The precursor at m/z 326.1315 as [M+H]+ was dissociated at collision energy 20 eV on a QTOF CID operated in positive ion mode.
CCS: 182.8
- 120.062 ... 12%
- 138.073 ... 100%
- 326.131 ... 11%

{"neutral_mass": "325.1238", "candidate_formulas": "C15H17F2N3O3 (+1.3 ppm), C9H19F4N3O5 (-5.7 ppm), C10H20FN5O4S (+6.8 ppm), C21H15N3O (+8.3 ppm), C11H13F2N9O (+9.6 ppm); 47 CHNOPSFCl formulas within 10 ppm", "formula": "C15H17F2N3O3", "fragments": "138.073 C5H10F2NO+; 120.062 C5H8F2N+", "smiles": "COc1cc(CNC(=O)N2CC(F)(F)CC2CO)ccc1C#N", "name": "N-[(4-cyano-3-methoxyphenyl)methyl]-4,4-difluoro-2-(hydroxymethyl)pyrrolidine-1-carboxamide"}
